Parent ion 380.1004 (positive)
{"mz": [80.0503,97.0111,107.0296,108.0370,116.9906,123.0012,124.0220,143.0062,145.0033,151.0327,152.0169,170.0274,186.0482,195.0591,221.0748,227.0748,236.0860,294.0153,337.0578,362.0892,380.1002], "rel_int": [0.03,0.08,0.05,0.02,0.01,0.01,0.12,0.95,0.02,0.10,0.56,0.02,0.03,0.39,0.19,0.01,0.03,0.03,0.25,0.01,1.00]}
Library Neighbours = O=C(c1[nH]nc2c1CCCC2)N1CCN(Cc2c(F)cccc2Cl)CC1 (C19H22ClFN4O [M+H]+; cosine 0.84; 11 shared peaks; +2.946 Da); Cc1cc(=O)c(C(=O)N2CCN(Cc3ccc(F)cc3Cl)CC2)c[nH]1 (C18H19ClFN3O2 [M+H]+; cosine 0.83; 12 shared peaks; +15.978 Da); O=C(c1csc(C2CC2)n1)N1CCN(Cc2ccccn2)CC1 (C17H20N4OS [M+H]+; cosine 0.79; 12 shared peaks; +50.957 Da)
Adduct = [M+H]+
Neutral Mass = 379.0921
Formula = C18H19ClFN3OS
Fragments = 195.0591 C9H11N2OS+; 152.0169 C7H6NOS+; 143.0062 C7H5ClF+
Smiles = C1(c2nc(C(=O)N3CCN(Cc4c(F)cccc4Cl)CC3)cs2)CC1
Instrument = Bruker timsTOF Pro 2
Collision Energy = stepped 20/40/60 eV
Ccs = 189.6
